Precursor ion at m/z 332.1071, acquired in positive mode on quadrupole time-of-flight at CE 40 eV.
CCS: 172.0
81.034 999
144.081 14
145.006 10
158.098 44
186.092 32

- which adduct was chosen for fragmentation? [M+H]+
- Which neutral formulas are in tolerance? C16H17N3O3S (+2.3 ppm), C10H19F2N3O5S (-4.6 ppm), C16H17F4NS (-5.9 ppm), C10H20Cl2FN5O2 (+6.1 ppm), C11H15F2N7OS (-8.6 ppm); 67 CHNOPSFCl formulas within 10 ppm
- What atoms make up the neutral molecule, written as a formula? C16H17N3O3S
- Fragment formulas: 186.092 C12H12NO+, 158.098 C11H12N+, 81.034 C5H5O+
- IHD? 10
- Resolved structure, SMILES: Cc1ccc(N(Cc2ccco2)S(=O)(=O)c2cn(C)cn2)cc1
